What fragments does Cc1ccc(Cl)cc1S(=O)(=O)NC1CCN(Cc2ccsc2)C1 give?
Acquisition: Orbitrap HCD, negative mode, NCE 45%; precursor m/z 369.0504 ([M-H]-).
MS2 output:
(203.9880 25.7) (188.9767 100.0) (140.0263 31.8) (63.9617 70.9)
